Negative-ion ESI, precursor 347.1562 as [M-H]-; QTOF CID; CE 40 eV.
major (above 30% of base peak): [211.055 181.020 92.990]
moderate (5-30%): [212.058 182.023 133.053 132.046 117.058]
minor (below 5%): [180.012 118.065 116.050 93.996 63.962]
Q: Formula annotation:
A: C17H24N4O2S
Q: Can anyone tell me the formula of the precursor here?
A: C17H23N4O2S-
Q: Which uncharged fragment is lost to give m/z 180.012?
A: C9H17N3
Q: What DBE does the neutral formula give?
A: 8
Q: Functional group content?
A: aniline nitrogen; sulfonamide; benzene ring; pyrazole
Q: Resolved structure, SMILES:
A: CNS(=O)(=O)c1ccc2c(c1)CCN2Cc1c[nH]nc1C(C)(C)C
Q: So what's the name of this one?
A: 1-[(3-tert-butyl-1H-pyrazol-4-yl)methyl]-N-methyl-2,3-dihydro-1H-indole-5-sulfonamide
